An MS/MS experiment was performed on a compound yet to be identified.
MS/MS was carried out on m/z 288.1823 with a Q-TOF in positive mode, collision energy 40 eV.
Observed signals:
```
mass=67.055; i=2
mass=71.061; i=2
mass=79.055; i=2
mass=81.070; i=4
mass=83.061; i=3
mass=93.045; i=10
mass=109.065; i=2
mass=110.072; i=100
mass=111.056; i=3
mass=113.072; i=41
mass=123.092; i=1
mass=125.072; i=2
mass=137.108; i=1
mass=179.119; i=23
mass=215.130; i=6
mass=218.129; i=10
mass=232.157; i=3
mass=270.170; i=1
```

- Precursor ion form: [M+H]+
- Formula, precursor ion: C15H22N5O+
- Which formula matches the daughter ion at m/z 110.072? C5H8N3+
- Provide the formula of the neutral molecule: C15H21N5O
- Which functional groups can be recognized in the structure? pyrimidine
- Give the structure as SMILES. n1cc(C)cnc1NC1CCC(Cc2nnc(CC)o2)C1
